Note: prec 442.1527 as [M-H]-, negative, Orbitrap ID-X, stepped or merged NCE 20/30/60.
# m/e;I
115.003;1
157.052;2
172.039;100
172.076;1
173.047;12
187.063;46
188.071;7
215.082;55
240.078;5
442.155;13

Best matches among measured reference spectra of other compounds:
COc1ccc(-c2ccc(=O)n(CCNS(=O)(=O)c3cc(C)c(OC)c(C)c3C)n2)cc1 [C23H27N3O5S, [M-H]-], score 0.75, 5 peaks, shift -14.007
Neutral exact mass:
443.1594
Possible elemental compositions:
C21H22FN5O5 (-1.2 ppm), C24H21N5O4 (+1.4 ppm), C13H24ClF2N9O4 (-1.8 ppm), C20H26FNO9 (+1.8 ppm), C19H27FN3O6P (-4.9 ppm); 101 CHNOPSFCl formulas within 5 ppm
Which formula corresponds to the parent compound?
C24H21N5O4
Seeing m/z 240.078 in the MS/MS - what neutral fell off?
C11H10N2O2
Substructures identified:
amide, methoxy, benzene ring
Any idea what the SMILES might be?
COc1ccccc1-c1ccc(=O)n(CC(=O)Nc2ccccc2-c2ccc(=O)n(C)n2)n1
